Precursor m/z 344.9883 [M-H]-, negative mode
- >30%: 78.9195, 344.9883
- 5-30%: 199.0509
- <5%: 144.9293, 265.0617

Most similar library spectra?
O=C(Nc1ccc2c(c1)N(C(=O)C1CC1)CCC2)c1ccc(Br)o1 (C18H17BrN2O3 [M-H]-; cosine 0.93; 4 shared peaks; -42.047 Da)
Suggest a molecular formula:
C15H11BrN2O3
How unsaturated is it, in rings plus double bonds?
11
What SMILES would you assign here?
Cc1ccc(-c2ncco2)cc1NC(=O)c1ccc(Br)o1
Instrument:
Bruker timsTOF Pro 2
Which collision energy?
20/40/60 eV combined
Collision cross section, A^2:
174.0
